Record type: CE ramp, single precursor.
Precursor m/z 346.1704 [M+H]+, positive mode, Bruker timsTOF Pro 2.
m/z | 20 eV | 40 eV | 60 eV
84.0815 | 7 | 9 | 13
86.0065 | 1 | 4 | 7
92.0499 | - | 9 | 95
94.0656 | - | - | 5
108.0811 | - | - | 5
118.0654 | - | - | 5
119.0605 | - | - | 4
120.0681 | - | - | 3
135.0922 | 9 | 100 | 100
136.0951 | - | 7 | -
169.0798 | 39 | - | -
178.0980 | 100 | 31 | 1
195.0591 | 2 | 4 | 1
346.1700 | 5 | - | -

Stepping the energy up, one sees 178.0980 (C9H12N3O+) lose its lead to 135.0922 (C8H11N2+).
Question: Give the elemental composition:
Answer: C17H23N5OS
Question: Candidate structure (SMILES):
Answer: c1ccnc(N(C)C)c1CNC(=O)N1CCCCC1c1nccs1
